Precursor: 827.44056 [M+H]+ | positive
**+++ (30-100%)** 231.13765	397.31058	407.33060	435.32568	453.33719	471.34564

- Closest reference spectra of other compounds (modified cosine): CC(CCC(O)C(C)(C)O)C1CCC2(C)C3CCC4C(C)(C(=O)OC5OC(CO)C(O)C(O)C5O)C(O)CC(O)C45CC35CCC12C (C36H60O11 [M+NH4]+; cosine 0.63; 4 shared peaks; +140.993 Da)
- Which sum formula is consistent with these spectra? C42H66O16
- Compound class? Lipids and lipid-like molecules > Prenol lipids > Terpene glycosides
- Groups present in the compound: carboxylic acid, ester, alcohol, glycoside
- Putative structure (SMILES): CC1(C)CCC2(C(=O)OC3OC(CO)C(O)C(O)C3O)CCC3(C)C(=CCC4C5(C)CCC(OC6OC(C(=O)O)C(O)C(O)C6O)C(CO)(CO)C5CCC43C)C2C1
- Name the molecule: Hexopyranose, 1-O-[(3beta,5xi,9xi)-3-(hexopyranuronosyloxy)-23,24-dihydroxy-28-oxoolean-12-en-28-yl]-
- Instrument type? Orbitrap ID-X
- Collision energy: NCE 15
